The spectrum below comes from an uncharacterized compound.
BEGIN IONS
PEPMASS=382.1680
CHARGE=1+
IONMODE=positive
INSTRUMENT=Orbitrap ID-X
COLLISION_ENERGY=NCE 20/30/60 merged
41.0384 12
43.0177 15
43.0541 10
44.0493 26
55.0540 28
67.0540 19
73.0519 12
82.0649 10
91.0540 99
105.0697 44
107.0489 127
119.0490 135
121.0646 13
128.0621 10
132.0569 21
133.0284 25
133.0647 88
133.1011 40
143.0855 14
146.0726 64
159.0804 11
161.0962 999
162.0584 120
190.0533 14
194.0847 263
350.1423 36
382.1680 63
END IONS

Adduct [M+H]+ -> M = 382.1680 - 1.0073 = 381.1607 Da
41 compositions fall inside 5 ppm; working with C19H27NO5S (-0.7 ppm; RDBE 7).
Fragment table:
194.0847 C7H16NO3S+, loss of C12H12O2
162.0584 C6H12NO2S+, loss of C13H16O3
161.0962 C11H13O+, loss of C8H15NO4S
119.0490 C8H7O+, loss of C11H21NO4S
107.0489 C7H7O+, loss of C12H21NO4S
Fragment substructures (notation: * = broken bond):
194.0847 *N(CCOC)C1CCS(=O)(=O)C1
162.0584 *CCN(*)C1CCS(=O)(=O)C1
161.0962 *C1CC(C)(C)Oc2ccccc21
Conclusion: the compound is COCCN(C(=O)C1CC(C)(C)Oc2ccccc21)C1CCS(=O)(=O)C1, formula C19H27NO5S.
